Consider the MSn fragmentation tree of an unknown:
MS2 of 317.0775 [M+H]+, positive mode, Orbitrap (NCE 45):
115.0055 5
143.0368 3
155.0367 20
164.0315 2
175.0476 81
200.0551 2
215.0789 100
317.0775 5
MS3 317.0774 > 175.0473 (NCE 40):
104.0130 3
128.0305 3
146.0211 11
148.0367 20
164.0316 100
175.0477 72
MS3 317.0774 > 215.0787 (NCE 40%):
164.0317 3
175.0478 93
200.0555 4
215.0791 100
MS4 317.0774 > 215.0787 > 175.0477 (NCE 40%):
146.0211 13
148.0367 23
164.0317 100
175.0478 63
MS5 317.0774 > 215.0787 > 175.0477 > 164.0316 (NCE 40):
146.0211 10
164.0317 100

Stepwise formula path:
C13H13ClF3N4+ -(C6H7ClN2)-> C7H6F3N2+
C13H13ClF3N4+ -(C3H3ClN2)-> C10H10F3N2+ -(C3H4)-> C7H6F3N2+
FORMULA: C13H12ClF3N4
SMILES: FC(F)(F)c1ccc(N2CC(Cn3cc(Cl)cn3)C2)nc1
NAME: 2-{3-[(4-chloro-1H-pyrazol-1-yl)methyl]azetidin-1-yl}-5-(trifluoromethyl)pyridine
